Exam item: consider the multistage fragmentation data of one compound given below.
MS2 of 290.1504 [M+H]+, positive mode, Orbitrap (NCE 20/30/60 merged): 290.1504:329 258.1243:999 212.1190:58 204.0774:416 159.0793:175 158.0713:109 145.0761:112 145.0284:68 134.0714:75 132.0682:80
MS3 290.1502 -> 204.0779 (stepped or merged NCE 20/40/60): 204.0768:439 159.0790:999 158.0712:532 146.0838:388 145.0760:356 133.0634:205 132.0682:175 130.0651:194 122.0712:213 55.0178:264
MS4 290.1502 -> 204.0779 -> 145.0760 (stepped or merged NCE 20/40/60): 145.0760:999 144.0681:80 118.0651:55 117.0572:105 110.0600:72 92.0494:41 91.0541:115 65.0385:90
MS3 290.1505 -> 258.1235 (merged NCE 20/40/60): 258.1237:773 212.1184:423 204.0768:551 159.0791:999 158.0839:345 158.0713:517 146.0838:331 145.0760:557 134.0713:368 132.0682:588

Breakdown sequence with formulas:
C15H20N3O3+ -(C5H10O)-> C10H10N3O2+ -(CHNO2)-> C9H9N2+
C15H20N3O3+ -(CH4O)-> C14H16N3O2+
1. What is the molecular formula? C15H19N3O3
2. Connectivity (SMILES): COC1C2CC3CN(c4ncc(C)cc4[N+](=O)[O-])C1C3C2
